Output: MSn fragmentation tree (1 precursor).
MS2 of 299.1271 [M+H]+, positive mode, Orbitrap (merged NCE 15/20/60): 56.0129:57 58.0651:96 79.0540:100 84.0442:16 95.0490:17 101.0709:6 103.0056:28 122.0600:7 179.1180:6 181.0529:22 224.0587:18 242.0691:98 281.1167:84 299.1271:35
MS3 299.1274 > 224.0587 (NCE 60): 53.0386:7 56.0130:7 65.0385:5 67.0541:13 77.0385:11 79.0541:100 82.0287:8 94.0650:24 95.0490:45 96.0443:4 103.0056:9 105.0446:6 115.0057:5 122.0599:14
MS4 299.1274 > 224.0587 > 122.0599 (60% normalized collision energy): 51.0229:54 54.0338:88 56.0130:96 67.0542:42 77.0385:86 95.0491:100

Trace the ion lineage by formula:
C13H20ClN4O2+ -(C3H9NO)-> C10H11ClN3O+ -(C3H3ClN2)-> C7H8NO+
Formula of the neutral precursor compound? C13H19ClN4O2. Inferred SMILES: O=C(NC1CC(Cn2cc(Cl)cn2)CC1O)N1CCC1.
